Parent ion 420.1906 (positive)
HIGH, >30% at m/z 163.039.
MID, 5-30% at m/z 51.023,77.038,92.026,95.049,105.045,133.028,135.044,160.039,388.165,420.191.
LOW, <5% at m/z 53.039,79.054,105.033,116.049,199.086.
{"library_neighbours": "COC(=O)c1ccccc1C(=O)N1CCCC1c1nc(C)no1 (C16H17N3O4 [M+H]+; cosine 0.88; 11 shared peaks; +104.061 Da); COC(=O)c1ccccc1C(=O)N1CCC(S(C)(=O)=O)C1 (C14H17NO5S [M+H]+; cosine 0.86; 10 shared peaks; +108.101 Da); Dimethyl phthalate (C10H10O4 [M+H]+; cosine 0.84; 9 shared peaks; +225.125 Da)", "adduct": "[M+H]+", "neutral_mass": "419.1845", "candidate_formulas": "C9H23F6N9O3 (+1.2 ppm), C24H25N3O4 (-2.8 ppm), C18H30ClF4NO3 (-4.1 ppm), C20H35ClNO2PS (+4.4 ppm), C20H29N5OS2 (+4.7 ppm); 63 CHNOPSFCl formulas within 5 ppm", "formula": "C24H25N3O4", "precursor_ion": "C24H26N3O4+", "groups": "ester, amide, methoxy, benzene ring, piperidine", "smiles": "COC(=O)c1ccccc1C(=O)N1CCCC(Cc2nc(-c3ccccc3C)no2)C1", "instrument": "Orbitrap ID-X, MSn scans merged into one pseudo-MS2", "collision_energy": "merged NCE 20/30/40/60"}
